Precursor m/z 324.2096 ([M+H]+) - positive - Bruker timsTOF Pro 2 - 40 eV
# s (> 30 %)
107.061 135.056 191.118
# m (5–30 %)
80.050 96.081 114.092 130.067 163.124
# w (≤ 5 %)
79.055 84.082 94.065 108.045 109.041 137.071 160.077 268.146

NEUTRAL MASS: 323.2009
FRAGMENTS: 191.118 C11H15N2O+; 163.124 C10H15N2+; 135.056 C7H7N2O+; 107.061 C6H7N2+; 96.081 C6H10N+
DIAGNOSTIC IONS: 84.082 = tetrahydropyridinium (piperidine type)
FORMULA: C17H26FN3O2
RDBE: 6
SMILES: n1cc(C(=O)N2CCCC(F)(CO)C2)c(C2CC2)n1CC(C)C
